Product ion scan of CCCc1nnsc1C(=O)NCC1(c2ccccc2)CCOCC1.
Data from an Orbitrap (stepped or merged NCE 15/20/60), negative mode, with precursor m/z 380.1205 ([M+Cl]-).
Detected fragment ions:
**STRONG [above 30% of base peak]** 99.027 344.142 [C18H22N3O2S-]
**MEDIUM [5-30%]** 69.988
